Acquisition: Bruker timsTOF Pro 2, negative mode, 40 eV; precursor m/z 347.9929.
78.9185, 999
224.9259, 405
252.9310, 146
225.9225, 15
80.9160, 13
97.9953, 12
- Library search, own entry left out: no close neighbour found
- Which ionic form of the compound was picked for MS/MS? [M-H]-
- What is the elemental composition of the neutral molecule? C13H12BrN5S
- Which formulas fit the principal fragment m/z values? 252.9310 C8H4BrN3S-; 78.9185 Br-
- Key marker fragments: 78.9185 = bromide
- Functional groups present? thioether; benzene ring; imidazole; aryl bromide
- Suggested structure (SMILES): Cn1ccnc1CSc1nnc(-c2ccccc2Br)[nH]1
